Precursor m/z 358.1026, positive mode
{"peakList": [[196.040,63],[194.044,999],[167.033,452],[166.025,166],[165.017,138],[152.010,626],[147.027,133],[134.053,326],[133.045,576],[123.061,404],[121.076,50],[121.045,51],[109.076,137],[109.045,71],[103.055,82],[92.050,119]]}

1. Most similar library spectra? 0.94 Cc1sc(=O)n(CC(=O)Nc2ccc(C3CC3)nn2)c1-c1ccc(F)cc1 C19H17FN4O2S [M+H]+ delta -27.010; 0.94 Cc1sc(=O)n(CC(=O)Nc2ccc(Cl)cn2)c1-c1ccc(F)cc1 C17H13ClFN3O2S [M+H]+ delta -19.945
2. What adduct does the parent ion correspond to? [M+H]+
3. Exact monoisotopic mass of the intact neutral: 357.0947
4. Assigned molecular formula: C18H16FN3O2S
5. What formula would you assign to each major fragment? 194.044 C10H9FNS+; 121.076 C7H9N2+; 109.076 C6H9N2+; 109.045 C7H6F+; 92.050 C6H6N+
6. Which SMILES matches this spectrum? Cc1cccnc1NC(=O)Cn1c(-c2ccc(F)cc2)c(C)sc1=O
7. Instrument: Bruker timsTOF Pro 2
8. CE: 60 eV
9. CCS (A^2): 182.2
